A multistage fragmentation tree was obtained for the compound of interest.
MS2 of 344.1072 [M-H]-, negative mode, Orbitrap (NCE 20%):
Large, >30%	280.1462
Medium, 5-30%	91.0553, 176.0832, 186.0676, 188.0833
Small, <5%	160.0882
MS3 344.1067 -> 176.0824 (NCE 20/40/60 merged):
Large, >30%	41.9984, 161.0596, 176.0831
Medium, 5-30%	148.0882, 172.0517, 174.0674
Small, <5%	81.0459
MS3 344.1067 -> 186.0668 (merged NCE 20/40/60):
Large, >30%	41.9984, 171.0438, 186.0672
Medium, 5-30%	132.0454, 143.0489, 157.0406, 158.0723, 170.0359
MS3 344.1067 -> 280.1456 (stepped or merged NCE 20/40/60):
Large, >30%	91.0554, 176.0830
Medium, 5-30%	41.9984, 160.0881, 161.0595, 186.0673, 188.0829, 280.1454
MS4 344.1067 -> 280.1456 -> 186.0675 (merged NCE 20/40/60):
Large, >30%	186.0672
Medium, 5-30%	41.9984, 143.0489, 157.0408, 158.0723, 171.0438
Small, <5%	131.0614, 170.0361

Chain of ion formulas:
C17H18N3O3S- -(O2S)-> C17H18N3O-
FORMULA	C17H19N3O3S
SMILES	Cc1cc2c(cc1NC(=O)Cc1ccccc1)N(C)S(=O)(=O)N2C
